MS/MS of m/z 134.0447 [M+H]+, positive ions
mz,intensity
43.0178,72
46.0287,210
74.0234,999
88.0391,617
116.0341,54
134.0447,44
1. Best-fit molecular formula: C4H7NO4
2. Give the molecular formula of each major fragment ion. 116.0341 C4H6NO3+; 88.0391 C3H6NO2+; 74.0234 C2H4NO2+; 46.0287 CH4NO+; 43.0178 C2H3O+
3. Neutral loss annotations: H2O (water) to 116.0341, CH2O2 (formic acid (or H2O + CO)) to 88.0391, C2H4O2 (acetic acid) to 74.0234
4. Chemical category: Organic acids and derivatives > Carboxylic acids and derivatives > Amino acids, peptides, and analogues
5. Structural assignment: C(=O)(O)CC(N)C(=O)O
6. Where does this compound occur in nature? Caenorhabditis elegans, Homo sapiens, among others
7. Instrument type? Orbitrap ID-X
8. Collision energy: 20% (normalized)
